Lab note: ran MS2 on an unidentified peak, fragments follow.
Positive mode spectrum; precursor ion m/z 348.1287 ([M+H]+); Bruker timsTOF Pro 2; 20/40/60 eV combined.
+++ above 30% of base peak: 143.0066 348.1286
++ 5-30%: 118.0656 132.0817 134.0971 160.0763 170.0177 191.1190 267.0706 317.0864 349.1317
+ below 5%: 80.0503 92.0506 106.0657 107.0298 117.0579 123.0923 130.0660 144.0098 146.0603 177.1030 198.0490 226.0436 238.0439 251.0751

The [M+H]+ assignment implies a neutral mass of 348.1287 - 1.0073 = 347.1214 Da.
Mass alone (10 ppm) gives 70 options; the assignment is C18H19ClFN3O, error +3.9 ppm, RDBE 10.
Product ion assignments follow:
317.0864 C17H15ClFN2O+, loss of methylamine (CH5N)
267.0706 C13H13ClFN2O+, loss of C5H7N
170.0177 C8H6ClFN+, loss of C10H14N2O
143.0066 C7H5ClF+, loss of C11H15N3O
118.0656 C8H8N+, loss of C10H12ClFN2O
Parts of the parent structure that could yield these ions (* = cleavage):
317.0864 *C(=O)CC(CNCc1ccc(Cl)c(F)c1)C(*)c1cccnc1
267.0706 *C1C(CNCc2ccc(Cl)c(F)c2)CC(=O)N1C
170.0177 *CNCc1ccc(Cl)c(F)c1
143.0066 *Cc1ccc(Cl)c(F)c1
The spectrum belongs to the C18H19ClFN3O compound CN1C(=O)CC(CNCc2ccc(Cl)c(F)c2)C1c1cccnc1.
